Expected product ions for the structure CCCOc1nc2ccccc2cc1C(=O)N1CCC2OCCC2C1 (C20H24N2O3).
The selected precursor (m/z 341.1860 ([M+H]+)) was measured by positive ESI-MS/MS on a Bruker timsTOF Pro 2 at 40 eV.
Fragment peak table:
s (30-100%) at m/z 172.0400 [C10H6NO2+].
m (5-30%) at m/z 214.0873 [C13H12NO2+], 174.0558 [C10H8NO2+], 128.0502 [C9H6N+], 116.0503 [C8H6N+].
w (0-5%) at m/z 190.0510, 186.0924 [C12H12NO+], 168.0816 [C12H10N+], 156.0454 [C10H6NO+].
